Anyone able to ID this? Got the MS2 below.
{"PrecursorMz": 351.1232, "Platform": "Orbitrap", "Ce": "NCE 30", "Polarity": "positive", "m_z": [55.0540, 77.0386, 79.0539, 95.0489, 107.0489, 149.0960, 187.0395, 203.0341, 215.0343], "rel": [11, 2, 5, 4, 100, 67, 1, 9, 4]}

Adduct [M+H]+ -> M = 351.1232 - 1.0073 = 350.1159 Da
Only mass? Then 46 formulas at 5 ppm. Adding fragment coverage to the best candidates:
C14H18N6O3S -0.5 ppm, 100%
C21H18O5 +1.4 ppm, 100%
C18H19FO6 -1.8 ppm, 100%
C19H20F2O2S +2.0 ppm, 100%
Fragment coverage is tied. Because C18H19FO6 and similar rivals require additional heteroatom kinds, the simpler C21H18O5 is chosen (+1.4 ppm; RDBE 13).
Fragment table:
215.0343 C12H7O4+, loss of C9H12O
203.0341 C11H7O4+, loss of C10H12O
149.0960 C10H13O+, loss of C11H6O4
107.0489 C7H7O+, loss of C14H12O4
95.0489 C6H7O+, loss of C15H12O4
79.0539 C6H7+, loss of C15H12O5
55.0540 C4H7+, loss of C17H12O5
Substructures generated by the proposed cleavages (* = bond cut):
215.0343 *COc1c2ccoc2cc2oc(=O)ccc12
203.0341 *Oc1c2ccoc2cc2oc(=O)ccc12
149.0960 *CCCCOc1ccccc1
107.0489 *COc1ccccc1
Top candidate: 5-(4-Phenoxybutoxy)psoralen, C21H18O5, SMILES O=c1ccc2c(OCCCCOc3ccccc3)c3ccoc3cc2o1
